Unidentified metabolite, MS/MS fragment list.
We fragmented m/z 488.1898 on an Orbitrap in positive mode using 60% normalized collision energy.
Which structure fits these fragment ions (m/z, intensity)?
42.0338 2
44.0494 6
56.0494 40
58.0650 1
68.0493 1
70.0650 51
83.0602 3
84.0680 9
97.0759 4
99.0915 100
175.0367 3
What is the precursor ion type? [M+H]+. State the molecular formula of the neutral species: C24H24F3N5O3. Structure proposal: Cc1cc(-c2nc(CN3CCNCC3)no2)cc2c1C(=O)N(Cc1ccc(OC(F)(F)F)cc1)C2.
